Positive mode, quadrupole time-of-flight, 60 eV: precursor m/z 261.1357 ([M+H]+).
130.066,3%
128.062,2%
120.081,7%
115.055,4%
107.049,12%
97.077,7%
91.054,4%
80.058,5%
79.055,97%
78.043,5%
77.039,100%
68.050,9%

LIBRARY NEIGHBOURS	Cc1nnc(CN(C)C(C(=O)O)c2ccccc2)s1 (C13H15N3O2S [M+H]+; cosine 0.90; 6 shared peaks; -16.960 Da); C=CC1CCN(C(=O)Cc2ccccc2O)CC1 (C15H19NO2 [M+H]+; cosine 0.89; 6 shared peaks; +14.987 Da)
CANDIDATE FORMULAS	C10H17FN4O3 (-0.2 ppm), C12H21ClN2O2 (-2.8 ppm), C13H16N4O2 (+4.2 ppm), C7H18F2N4O4 (-4.6 ppm), C8H17ClN8 (+7.5 ppm); 13 CHNOPSFCl formulas within 10 ppm
FORMULA	C13H16N4O2
FRAGMENTS	130.066 C9H8N+, 120.081 C8H10N+, 115.055 C9H7+, 107.049 C7H7O+, 91.054 C7H7+, 79.055 C6H7+, 77.039 C6H5+
DIAGNOSTIC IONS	91.054 = benzyl/tropylium; 77.039 = phenyl
SMILES	c1cccc(C(C(=O)O)N(C)Cc2cn(C)nn2)c1
